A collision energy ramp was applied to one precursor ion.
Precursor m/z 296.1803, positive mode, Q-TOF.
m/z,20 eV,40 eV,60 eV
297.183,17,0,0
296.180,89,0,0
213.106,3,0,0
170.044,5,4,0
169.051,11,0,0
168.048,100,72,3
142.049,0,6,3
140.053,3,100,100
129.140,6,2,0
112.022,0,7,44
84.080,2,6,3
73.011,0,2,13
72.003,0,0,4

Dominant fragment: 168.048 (C8H10NOS+) at low energy, 140.053 (C7H10NS+) at high energy.
{"adduct": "[M+H]+", "fragments": "168.048 C8H10NOS+; 140.053 C7H10NS+; 112.022 C5H6NS+", "formula": "C15H25N3OS", "smiles": "Cc1csc(CCCC(=O)N2CCC(N(C)C)CC2)n1", "name": "1-[4-(dimethylamino)piperidin-1-yl]-4-(4-methyl-1,3-thiazol-2-yl)butan-1-one"}
